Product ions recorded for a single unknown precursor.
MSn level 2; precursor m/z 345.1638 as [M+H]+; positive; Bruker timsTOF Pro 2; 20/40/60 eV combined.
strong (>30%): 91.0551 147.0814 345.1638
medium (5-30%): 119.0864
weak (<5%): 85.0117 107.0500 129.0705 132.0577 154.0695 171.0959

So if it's [M+H]+, the molecule itself is 345.1638 - 1.0073 = 344.1565 Da.
Of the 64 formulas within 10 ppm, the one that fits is C19H24N2O2S (+2.0 ppm, RDBE 9).
Major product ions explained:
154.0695 C8H12NS+, loss of C11H13NO2
147.0814 C10H11O+, loss of C9H14N2OS
119.0864 C9H11+, loss of C10H14N2O2S
91.0551 C7H7+, loss of C12H18N2O2S
Matched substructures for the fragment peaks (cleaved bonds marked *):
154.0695 *CCc1csc(C(C)C)n1
147.0814 *C1(C)CCOc2ccccc21
Formula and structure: C19H24N2O2S; CC(C)c1nc(CCNC(=O)C2(C)CCOc3ccccc32)cs1
